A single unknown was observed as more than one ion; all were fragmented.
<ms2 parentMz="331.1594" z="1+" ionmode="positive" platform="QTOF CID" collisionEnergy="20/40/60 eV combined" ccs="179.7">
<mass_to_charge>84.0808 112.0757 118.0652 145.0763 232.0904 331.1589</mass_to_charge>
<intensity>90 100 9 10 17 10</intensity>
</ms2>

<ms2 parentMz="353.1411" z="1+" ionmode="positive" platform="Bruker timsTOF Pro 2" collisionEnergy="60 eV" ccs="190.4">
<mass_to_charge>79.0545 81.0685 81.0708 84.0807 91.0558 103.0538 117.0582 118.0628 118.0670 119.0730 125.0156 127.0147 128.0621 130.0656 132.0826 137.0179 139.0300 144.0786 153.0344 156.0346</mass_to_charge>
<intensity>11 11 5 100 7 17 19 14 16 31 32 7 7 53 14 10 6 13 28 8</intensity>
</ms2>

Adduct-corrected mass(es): 330.1521 from 331.1594 as [M+H]+; 330.1519 from 353.1411 as [M+Na]+.
So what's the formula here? C17H22N4OS. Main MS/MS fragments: from the [M+H]+ precursor, 232.0904 C12H14N3S+; 112.0757 C6H10NO+; 84.0808 C5H10N+. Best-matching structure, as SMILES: CCn1c(SCN2CCCCC2=O)nnc1-c1ccc(C)cc1.
